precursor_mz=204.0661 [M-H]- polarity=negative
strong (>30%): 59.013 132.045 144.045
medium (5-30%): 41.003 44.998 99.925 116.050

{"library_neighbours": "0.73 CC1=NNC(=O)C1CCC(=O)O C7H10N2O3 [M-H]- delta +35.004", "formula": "C11H11NO3", "fragments": "144.045 C9H6NO-, 132.045 C8H6NO-, 59.013 C2H3O2-, 44.998 CHO2-, 41.003 C2HO-", "neutral_losses": "C2H4O2 (acetic acid) to 144.045", "class": "Organoheterocyclic compounds / Indoles and derivatives", "groups": "carboxylic acid, lactam, benzene ring", "smiles": "O=C(O)CCC1C(=O)Nc2ccccc21", "instrument": "Orbitrap ID-X", "collision_energy": "60% (normalized)"}
